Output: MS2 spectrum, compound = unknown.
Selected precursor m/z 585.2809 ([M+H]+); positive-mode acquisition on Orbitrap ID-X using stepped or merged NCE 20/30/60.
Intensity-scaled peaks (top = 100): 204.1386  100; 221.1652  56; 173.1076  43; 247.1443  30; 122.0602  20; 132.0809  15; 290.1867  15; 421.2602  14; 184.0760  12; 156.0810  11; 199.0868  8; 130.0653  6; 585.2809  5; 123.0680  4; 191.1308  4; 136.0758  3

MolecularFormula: C32H36N6O5
Structure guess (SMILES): COc1ccc(C2(CNC(=O)C(C)(Cc3c[nH]c4ccccc34)NC(=O)Nc3ccc([N+](=O)[O-])cc3)CCCCC2)nc1
